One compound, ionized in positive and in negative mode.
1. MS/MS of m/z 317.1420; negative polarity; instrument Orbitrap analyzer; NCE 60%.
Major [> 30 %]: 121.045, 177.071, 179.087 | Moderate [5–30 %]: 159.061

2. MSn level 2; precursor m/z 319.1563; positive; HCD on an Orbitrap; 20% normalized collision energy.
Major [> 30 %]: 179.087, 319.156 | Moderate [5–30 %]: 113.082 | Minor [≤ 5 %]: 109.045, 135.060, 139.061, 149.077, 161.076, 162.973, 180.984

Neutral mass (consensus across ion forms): 318.1493 from 317.1420 as [M-H]-; 318.1490 from 319.1563 as [M+H]+
MolecularFormula: C16H19FN4O2. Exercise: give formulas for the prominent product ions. from the [M-H]- precursor, 159.061 C11H8F-, 121.045 C8H6F-. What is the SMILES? CCn1cnnc1NC(=O)C1(c2cccc(F)c2)CCOCC1.
